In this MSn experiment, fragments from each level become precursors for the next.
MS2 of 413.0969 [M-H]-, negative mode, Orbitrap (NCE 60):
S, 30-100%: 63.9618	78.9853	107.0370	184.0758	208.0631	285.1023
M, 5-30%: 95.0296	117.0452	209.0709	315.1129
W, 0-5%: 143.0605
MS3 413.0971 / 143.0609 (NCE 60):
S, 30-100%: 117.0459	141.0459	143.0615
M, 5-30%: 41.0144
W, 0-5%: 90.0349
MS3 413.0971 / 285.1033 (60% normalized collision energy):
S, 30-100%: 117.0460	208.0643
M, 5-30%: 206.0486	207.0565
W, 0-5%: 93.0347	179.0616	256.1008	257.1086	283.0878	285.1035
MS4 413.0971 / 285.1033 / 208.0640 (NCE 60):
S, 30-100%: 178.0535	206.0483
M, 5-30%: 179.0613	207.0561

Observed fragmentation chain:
C21H18FN2O4S-, minus C2H5FO3S gives C19H13N2O-
Question: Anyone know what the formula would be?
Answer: C21H19FN2O4S
Question: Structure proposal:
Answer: CS(=O)(=O)N(CC(=O)Nc1ccc(Oc2ccccc2)cc1)c1ccccc1F
